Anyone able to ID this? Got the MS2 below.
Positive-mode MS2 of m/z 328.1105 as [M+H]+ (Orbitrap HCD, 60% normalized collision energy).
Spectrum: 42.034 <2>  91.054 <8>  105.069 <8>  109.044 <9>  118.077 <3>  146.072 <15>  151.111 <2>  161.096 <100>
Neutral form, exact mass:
327.1041
Write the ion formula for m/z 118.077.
C9H10+
Candidate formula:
C17H17N3O2S
Structure, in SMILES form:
CC(C)(C)c1ccc(C(=O)Nc2nnc(-c3ccco3)s2)cc1
